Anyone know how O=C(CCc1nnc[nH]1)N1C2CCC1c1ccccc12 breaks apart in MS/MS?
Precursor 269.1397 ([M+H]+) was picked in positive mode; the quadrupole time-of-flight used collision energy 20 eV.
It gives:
Masse 96.056 Int. 8 / Masse 124.051 Int. 100 / Masse 129.070 Int. 28 / Masse 141.077 Int. 11 / Masse 269.140 Int. 4
